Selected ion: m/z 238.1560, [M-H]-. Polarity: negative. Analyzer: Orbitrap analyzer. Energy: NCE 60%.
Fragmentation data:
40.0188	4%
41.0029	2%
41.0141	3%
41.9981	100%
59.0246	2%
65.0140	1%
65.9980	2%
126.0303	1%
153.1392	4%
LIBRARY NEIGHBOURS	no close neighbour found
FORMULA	C12H21N3O2
DIAGNOSTIC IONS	41.9981 = cyanate
CLASS	Diazines / Pyrimidines and pyrimidine derivatives
SMILES	CCCCCCCCNc1cc(=O)[nH]c(=O)[nH]1
